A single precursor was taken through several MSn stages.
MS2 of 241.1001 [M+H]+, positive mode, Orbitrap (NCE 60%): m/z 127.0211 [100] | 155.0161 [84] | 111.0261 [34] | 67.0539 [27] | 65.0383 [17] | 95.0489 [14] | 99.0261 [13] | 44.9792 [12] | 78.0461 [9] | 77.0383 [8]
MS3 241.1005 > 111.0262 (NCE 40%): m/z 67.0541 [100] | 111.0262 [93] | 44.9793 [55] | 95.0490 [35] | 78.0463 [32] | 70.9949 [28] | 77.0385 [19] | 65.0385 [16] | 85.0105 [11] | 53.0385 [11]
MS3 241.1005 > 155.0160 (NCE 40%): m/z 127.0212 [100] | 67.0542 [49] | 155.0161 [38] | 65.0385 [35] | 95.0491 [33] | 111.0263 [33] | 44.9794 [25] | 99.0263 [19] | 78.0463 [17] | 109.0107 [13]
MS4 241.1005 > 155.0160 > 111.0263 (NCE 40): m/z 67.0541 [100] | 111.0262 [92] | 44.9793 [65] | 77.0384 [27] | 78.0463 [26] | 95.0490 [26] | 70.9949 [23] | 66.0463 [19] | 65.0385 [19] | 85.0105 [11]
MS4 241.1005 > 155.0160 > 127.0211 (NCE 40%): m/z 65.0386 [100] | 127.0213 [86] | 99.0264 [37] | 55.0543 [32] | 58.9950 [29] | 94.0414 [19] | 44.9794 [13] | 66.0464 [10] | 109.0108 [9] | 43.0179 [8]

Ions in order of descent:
C11H17N2O2S+ -(C5H10N2O2)-> C6H7S+
C11H17N2O2S+ -(C4H10N2)-> C7H7O2S+ -(CO2)-> C6H7S+
C11H17N2O2S+ -(C4H10N2)-> C7H7O2S+ -(CO)-> C6H7OS+
FORMULA: C11H16N2O2S
SMILES: N1(Cc2sc(C(=O)O)cc2C)CCNCC1
